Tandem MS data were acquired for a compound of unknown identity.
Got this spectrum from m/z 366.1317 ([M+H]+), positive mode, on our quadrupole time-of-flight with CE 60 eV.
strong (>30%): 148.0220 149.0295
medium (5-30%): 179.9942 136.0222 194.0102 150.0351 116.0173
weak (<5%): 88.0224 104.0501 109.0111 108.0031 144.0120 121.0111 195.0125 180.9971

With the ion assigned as [M+H]+, the free molecule has mass 366.1317 - 1.0073 = 365.1244.
Of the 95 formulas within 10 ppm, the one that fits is C17H23N3O2S2 (+3.4 ppm, RDBE 8).
Can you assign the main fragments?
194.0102 C9H8NS2+, loss of C8H16N2O2
179.9942 C8H6NS2+, loss of C9H18N2O2
149.0295 C8H7NS+, loss of C9H17N2O2S
148.0220 C8H6NS+, loss of C9H18N2O2S
136.0222 C7H6NS+, loss of C10H18N2O2S
116.0173 C4H6NOS+, loss of C13H18N2OS
88.0224 C3H6NS+, loss of C14H18N2O2S
The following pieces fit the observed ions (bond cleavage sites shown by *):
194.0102 *CSCc1nc2ccccc2s1
179.9942 *SCc1nc2ccccc2s1
149.0295 *Cc1nc2ccccc2s1
148.0220 *Cc1nc2ccccc2s1
Verdict: CN(CC(=O)NC(C)(C)C)C(=O)CSCc1nc2ccccc2s1 (formula C17H23N3O2S2).
